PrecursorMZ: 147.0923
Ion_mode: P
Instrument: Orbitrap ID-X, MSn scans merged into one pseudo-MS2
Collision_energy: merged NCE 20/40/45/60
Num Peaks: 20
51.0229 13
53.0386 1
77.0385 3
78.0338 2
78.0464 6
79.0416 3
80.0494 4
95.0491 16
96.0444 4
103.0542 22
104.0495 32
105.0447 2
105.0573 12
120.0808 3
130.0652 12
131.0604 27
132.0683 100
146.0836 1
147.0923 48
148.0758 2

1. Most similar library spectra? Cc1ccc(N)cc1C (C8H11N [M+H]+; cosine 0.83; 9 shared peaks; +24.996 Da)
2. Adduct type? [M+H]+
3. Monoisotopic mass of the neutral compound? 146.0844
4. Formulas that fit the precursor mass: C6H11FN2O (-3.5 ppm), C9H10N2 (+4.3 ppm)
5. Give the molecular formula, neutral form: C9H10N2
6. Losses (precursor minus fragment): CH3 (a methyl radical) to 132.0683, H3N (ammonia) to 130.0652
7. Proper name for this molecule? 5-Amino-2-methylindole
8. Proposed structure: Cc1cc2cc(N)ccc2[nH]1
